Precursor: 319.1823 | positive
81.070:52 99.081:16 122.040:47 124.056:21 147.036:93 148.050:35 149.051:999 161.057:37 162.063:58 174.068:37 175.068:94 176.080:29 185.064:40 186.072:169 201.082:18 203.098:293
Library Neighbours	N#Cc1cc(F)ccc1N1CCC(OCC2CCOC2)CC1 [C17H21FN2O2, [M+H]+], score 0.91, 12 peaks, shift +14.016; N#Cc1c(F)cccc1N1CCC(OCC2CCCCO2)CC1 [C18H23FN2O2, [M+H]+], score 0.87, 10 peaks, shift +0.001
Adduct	[M+H]+
Neutral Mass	318.1744
Candidate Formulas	C19H27O2P (+0.5 ppm), C18H23FN2O2 (+2.1 ppm), C8H21F3N8O2 (+3.4 ppm); 24 CHNOPSFCl formulas within 10 ppm
Formula	C18H23FN2O2
Smiles	N#Cc1cc(F)ccc1N1CCC(OCC2CCCCO2)CC1
Instrument	Bruker timsTOF Pro 2
Collision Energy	40 eV
Ccs	169.1
